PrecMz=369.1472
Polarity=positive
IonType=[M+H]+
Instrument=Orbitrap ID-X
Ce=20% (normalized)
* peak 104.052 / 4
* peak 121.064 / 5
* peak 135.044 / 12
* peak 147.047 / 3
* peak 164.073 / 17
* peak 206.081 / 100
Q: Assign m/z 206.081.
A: C11H12NO3+
Q: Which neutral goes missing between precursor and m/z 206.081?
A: C6H13NO2S
Q: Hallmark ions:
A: 135.044 = methylenedioxybenzyl or methoxybenzoyl
Q: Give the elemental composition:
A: C17H24N2O5S
Q: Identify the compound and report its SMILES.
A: COC(=O)C(CCSC)NC(=O)CCNC(=O)c1cccc(OC)c1
